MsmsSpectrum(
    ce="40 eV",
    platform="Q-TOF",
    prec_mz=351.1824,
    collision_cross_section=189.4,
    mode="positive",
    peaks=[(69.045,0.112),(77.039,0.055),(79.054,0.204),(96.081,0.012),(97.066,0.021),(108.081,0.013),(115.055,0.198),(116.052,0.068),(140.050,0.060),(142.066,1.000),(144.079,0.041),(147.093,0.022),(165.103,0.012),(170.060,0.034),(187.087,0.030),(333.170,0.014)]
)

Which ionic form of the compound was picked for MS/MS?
[M+H]+
What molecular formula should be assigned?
C20H22N4O2
Structure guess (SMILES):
N#Cc1cccc(C2(C(=O)NC3CC(Cn4cccn4)CC3O)CC2)c1
